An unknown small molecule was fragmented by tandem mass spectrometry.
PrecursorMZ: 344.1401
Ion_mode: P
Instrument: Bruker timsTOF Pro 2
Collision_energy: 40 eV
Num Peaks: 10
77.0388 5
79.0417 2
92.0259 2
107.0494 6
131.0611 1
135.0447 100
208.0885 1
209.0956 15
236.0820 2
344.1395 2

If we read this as [M+H]+, the neutral should be 344.1401 - 1.0073 = 343.1328 Da.
How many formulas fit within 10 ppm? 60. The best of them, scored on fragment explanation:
C14H17N9S +0.2 ppm, 100%
C18H18FN3O3 -1.2 ppm, 100%
C21H17N3O2 +2.2 ppm, 100%
C16H18ClN7 +4.7 ppm, 100%
Fragment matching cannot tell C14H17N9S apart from C21H17N3O2; the correct formula is C21H17N3O2 (+2.2 ppm, RDBE 15).
Fragment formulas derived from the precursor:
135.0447 C8H7O2+, loss of C13H11N3; methylenedioxybenzyl or methoxybenzoyl
107.0494 C7H7O+, loss of C14H11N3O
77.0388 C6H5+, loss of C15H13N3O2; phenyl
Rough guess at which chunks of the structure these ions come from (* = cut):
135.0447 *C(=O)c1ccc(OC)cc1
107.0494 *c1ccc(OC)cc1
77.0388 *c1ccccc1
Identified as COc1ccc(C(=O)Nc2c(-c3ccccc3)nc3ccccn23)cc1 (molecular formula C21H17N3O2).
